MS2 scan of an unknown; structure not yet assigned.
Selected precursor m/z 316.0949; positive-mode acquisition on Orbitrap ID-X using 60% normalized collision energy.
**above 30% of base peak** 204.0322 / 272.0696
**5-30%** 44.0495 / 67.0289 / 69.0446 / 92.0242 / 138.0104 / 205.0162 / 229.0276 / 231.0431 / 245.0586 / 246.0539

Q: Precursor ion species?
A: [M+H]+
Q: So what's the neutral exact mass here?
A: 315.0887
Q: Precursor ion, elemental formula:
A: C15H15ClN5O+
Q: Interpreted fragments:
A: 272.0696 C13H11ClN5+; 246.0539 C11H9ClN5+; 245.0586 C12H10ClN4+; 231.0431 C11H8ClN4+; 229.0276 C11H6ClN4+; 204.0322 C10H7ClN3+; 44.0495 C2H6N+
Q: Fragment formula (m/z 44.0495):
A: C2H6N+
Q: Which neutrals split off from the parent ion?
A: C4H9NO (morpholine) to 229.0276
Q: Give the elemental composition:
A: C15H14ClN5O
Q: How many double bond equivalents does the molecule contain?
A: 11
Q: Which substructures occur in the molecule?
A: nitrile, benzene ring, morpholine, pyrimidine, aryl chloride
Q: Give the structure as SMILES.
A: n1c(N2CCOCC2)nc(-c2ccc(Cl)cc2)c(C#N)c1N
